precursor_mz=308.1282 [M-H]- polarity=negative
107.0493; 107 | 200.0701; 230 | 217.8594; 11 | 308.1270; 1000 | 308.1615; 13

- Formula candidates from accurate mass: C14H20ClN5O (-0.5 ppm), C7H19F4N7S (-1.3 ppm), C19H19NO3 (-3.3 ppm), C10H21FN5O3P (-3.6 ppm); 18 CHNOPSFCl formulas within 5 ppm
- So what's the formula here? C19H19NO3
- Precursor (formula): C19H18NO3-
- Major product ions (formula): 200.0701 C12H10NO2-, 107.0493 C7H7O-
- Tentative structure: O=c1c(CCCOCc2ccccc2)c(O)[nH]c2ccccc12
- Instrument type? Orbitrap ID-X
- Energy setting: NCE 20
